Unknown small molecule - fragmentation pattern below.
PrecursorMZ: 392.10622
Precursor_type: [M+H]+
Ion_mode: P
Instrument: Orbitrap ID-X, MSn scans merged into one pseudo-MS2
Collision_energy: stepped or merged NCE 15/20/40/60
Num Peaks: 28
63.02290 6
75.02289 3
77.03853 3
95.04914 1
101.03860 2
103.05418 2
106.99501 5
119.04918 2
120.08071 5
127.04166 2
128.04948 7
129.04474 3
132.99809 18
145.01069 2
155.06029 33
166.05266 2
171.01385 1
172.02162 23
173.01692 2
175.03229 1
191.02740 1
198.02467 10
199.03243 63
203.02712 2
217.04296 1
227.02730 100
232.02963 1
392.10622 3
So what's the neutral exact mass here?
391.0991
Deduce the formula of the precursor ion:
C21H18N3O3S+
Write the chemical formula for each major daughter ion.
227.02730 C12H7N2OS+; 199.03243 C11H7N2S+; 132.99809 C7H3NS+
Peak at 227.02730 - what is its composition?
C12H7N2OS+
From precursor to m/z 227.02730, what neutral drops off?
C9H11NO2
Deduce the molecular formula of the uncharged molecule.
C21H17N3O3S
RDB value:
15
Q: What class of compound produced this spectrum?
Amino acids, peptides, and analogues
What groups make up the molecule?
carboxylic acid; amide; benzene ring; thiazole
Structure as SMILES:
O=C(NC(Cc1ccccc1)C(=O)O)c1ccc2nc(-n3cccc3)sc2c1
